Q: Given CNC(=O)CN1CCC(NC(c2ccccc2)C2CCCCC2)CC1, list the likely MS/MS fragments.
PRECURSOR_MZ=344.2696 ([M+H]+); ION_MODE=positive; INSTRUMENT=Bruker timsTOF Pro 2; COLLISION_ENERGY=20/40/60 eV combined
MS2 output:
91.0549 (100) "C7H7+"
344.2706 (37) "C21H34N3O+"
172.1449 (32) "C8H18N3O+"
173.1330 (22) "C13H17+"
155.1185 (15) "C8H15N2O+"
105.0705 (15) "C8H9+"
96.0817 (11) "C6H10N+"
95.0862 (8) "C7H11+"
117.0705 (4) "C9H9+"
81.0706 (4) "C6H9+"
101.0717 (3) "C4H9N2O+"
CCS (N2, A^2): 186.1
